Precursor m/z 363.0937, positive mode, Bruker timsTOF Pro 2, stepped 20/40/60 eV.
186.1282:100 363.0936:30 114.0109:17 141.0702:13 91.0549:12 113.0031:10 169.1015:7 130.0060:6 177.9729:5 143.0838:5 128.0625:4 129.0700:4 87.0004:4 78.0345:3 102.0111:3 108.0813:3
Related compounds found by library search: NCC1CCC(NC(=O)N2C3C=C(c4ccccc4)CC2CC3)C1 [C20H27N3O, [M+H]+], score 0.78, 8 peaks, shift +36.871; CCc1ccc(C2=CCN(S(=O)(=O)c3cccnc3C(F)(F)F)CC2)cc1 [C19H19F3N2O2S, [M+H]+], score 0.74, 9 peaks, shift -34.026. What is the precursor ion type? [M+H]+. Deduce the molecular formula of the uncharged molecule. C18H19ClN2O2S. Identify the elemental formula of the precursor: C18H20ClN2O2S+. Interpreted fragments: 186.1282 C13H16N+; 169.1015 C13H13+; 141.0702 C11H9+; 114.0109 C5H5ClN+; 91.0549 C7H7+. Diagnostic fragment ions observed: 91.0549 = benzyl/tropylium. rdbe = 10. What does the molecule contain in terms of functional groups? sulfonamide; benzene ring; pyridine; pyrrolidine; aryl chloride. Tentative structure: O=S(=O)(c1cncc(Cl)c1)N1CC(c2ccccc2)C2(CCC2)C1.
